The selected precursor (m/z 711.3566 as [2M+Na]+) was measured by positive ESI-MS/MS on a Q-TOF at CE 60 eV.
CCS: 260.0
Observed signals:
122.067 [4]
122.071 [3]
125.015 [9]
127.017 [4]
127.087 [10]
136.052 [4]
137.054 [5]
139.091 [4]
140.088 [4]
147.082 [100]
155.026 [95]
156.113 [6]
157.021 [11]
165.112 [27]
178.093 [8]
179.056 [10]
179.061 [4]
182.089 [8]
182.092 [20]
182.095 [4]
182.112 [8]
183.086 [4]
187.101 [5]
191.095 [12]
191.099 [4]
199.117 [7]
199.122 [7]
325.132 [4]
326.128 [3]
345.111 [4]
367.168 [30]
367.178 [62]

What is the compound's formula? C18H24N4O3. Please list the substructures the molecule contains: methoxy, urea, benzene ring. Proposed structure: COc1cccc2c1CCC2NC(=O)NCCc1nc(C(C)C)no1. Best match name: 3-(4-methoxy-2,3-dihydro-1H-inden-1-yl)-1-{2-[3-(propan-2-yl)-1,2,4-oxadiazol-5-yl]ethyl}urea.
